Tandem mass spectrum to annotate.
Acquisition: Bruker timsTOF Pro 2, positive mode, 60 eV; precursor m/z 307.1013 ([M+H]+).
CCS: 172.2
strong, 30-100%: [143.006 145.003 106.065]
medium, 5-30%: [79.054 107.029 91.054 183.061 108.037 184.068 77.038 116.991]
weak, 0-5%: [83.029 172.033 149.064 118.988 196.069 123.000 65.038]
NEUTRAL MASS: 306.0935
PRECURSOR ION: C16H17ClFN2O+
FORMULA: C16H16ClFN2O
RDBE: 9
GROUPS: amide, primary amine, benzene ring, aryl fluoride, aryl chloride
SMILES: CN(Cc1ccc(Cl)c(F)c1)C(=O)C(N)c1ccccc1
